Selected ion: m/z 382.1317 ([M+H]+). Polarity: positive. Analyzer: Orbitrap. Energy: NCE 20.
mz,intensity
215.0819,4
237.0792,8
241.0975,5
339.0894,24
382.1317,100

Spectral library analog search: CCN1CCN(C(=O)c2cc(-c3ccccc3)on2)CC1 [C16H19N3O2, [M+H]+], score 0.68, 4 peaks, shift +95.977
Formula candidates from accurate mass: C21H20ClN3O2 (0.0 ppm), C13H21ClF5N3O2 (+0.5 ppm), C12H24N5O5PS (+2.2 ppm), C13H26F3NO4S2 (-2.9 ppm), C20H25Cl2NO2 (-4.8 ppm); 56 CHNOPSFCl formulas within 5 ppm
Based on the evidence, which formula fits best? C21H20ClN3O2
Fragment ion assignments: 339.0894 C19H16ClN2O2+; 241.0975 C14H13N2O2+; 237.0792 C12H14ClN2O+; 215.0819 C12H11N2O2+
What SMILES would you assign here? C1CN(C(=O)c2cc(-c3ccccc3)on2)CCN1c1cc(Cl)ccc1C
What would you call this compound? 1-(5-chloro-2-methylphenyl)-4-[(5-phenyl-3-isoxazolyl)carbonyl]piperazine
